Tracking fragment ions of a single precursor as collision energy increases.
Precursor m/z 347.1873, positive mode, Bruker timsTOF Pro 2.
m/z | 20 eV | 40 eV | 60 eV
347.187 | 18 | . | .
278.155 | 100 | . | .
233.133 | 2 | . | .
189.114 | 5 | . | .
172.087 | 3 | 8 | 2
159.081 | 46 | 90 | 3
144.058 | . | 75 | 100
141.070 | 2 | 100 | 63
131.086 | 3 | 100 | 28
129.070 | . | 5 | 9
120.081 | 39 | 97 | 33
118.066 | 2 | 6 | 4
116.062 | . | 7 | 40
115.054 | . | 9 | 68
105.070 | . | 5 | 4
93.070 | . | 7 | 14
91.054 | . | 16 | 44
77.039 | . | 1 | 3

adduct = [M+H]+
fragments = 278.155 C19H20NO+; 159.081 C11H11O+; 141.070 C11H9+; 131.086 C10H11+; 120.081 C8H10N+; 116.062 C9H8+; 115.054 C9H7+; 93.070 C7H9+
formula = C21H22N4O
smiles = Cc1ccccc1C1CC1C(=O)NCc1ccccc1Cn1cncn1
